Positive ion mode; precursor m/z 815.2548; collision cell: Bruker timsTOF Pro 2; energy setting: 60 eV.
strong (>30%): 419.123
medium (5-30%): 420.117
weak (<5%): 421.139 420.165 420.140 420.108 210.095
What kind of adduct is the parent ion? [2M+Na]+
MolecularFormula: C17H16F4N6O
Translate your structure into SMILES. CC(C)(C)n1cc(NC(=O)c2nnn(-c3ccc(F)cc3)c2C(F)(F)F)cn1
